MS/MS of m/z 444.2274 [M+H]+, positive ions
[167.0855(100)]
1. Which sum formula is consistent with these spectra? C27H29N3O3
2. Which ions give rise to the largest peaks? 167.0855 C13H11+
3. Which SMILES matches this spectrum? CCOc1ccc(N2CC(CNC(=O)NC(c3ccccc3)c3ccccc3)CC2=O)cc1
4. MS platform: Orbitrap ID-X
5. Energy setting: 15% (normalized)
